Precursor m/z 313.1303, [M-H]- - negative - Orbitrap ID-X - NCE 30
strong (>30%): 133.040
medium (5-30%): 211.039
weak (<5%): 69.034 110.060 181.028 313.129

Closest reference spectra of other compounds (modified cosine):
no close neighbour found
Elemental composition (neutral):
C16H18N4O3
Anyone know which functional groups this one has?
amide; furan; pyrazole
Translate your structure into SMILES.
Cc1noc(C)c1CC(=O)NCCn1cc(-c2ccoc2)cn1
